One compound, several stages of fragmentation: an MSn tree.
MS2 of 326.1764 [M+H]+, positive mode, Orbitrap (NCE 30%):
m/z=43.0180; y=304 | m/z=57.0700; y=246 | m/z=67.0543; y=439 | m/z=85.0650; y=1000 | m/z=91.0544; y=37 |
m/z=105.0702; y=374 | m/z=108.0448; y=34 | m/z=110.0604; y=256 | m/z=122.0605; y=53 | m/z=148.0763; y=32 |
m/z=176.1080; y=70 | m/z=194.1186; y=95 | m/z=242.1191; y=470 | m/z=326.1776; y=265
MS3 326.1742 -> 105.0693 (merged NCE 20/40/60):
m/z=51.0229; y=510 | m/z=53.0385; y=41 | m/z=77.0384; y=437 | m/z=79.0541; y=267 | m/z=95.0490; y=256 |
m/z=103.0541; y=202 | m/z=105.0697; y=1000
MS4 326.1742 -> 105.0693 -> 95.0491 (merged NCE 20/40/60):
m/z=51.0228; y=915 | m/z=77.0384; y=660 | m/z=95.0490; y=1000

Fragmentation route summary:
C20H24NO3+ -(C12H15NO3)-> C8H9+
Molecular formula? C20H23NO3. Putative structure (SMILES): O=C(CCc1ccccc1)Nc1ccc(OCC2CCCO2)cc1.
